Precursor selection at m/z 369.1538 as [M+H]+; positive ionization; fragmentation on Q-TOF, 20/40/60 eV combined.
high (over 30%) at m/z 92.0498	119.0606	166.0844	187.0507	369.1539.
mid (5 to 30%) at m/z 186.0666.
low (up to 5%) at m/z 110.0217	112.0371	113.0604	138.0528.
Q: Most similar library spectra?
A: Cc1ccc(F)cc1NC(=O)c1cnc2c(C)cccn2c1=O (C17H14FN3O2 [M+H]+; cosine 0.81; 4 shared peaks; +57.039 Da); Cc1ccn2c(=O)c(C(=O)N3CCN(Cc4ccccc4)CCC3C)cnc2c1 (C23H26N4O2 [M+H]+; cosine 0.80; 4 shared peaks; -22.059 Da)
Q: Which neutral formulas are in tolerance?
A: C13H29N4O2PS2 (-1.2 ppm), C17H19F3N4O2 (+1.4 ppm), C15H30ClN2O2PS (+3.0 ppm), C12H25F4N2O4P (-6.2 ppm); 88 CHNOPSFCl formulas within 10 ppm
Q: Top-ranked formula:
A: C17H19F3N4O2
Q: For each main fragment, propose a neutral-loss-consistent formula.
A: 187.0507 C10H7N2O2+; 186.0666 C10H8N3O+; 166.0844 C7H11F3N+; 138.0528 C5H7F3N+; 119.0606 C7H7N2+; 112.0371 C3H5F3N+; 110.0217 C3H3F3N+; 92.0498 C6H6N+
Q: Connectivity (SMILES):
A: Cc1ccc2ncc(C(=O)NC3CCCN(CC(F)(F)F)C3)c(=O)n2c1
